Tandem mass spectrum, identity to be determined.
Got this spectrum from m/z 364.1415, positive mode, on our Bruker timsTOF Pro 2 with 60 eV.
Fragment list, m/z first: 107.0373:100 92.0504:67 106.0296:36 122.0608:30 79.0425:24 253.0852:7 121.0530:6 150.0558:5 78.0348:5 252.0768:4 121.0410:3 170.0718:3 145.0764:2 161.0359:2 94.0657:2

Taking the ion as [M+H]+, the neutral mass is 364.1415 - 1.0073 = 363.1342 Da.
10 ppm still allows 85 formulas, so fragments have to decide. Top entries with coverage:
C16H18FN5O4 -0.2 ppm, 99%
C17H22N3O4P -1.6 ppm, 99%
C10H19FN9O3P +2.7 ppm, 100%
C19H17N5O3 +3.0 ppm, 100%
Result: C19H17N5O3 (+3.0 ppm, RDBE 14). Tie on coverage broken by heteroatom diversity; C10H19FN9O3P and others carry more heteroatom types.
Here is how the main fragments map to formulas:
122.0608 C7H8NO+, loss of C12H10N4O2
106.0296 C6H4NO+, loss of C13H14N4O2
92.0504 C6H6N+, loss of C13H12N4O3
79.0425 C5H5N+, loss of C14H13N4O3
78.0348 C5H4N+, loss of C14H14N4O3
Match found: C19H17N5O3 / COc1cncc(-c2nc(-c3cccc(-n4c(C)c[nH]c4=O)c3)no2)c1C
